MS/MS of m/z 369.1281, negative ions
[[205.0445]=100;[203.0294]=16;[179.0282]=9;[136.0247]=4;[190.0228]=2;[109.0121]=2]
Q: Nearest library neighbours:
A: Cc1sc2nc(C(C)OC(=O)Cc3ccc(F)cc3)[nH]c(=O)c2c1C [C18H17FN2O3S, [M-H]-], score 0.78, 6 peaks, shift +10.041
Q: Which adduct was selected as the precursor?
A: [M-H]-
Q: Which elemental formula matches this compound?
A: C20H22N2O3S
Q: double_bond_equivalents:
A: 11
Q: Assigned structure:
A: CCC(C(=O)OC(C)c1nc2sc(C)c(C)c2c(=O)[nH]1)c1ccccc1
Q: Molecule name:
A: 1-{5,6-dimethyl-4-oxo-3H,4H-thieno[2,3-d]pyrimidin-2-yl}ethyl 2-phenylbutanoate
Q: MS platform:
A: Bruker timsTOF Pro 2
Q: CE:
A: 60 eV
Q: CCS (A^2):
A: 194.1
